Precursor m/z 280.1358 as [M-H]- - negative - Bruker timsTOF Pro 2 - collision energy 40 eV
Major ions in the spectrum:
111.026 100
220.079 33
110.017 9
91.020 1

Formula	C15H20FNO3
Fragments	220.079 C12H11FNO2-; 111.026 C6H4FO-; 110.017 C6H3FO-
Groups	amide; phenol; benzene ring; piperidine; aryl fluoride
Smiles	CCCOC1CCCN(C(=O)c2cc(F)ccc2O)C1
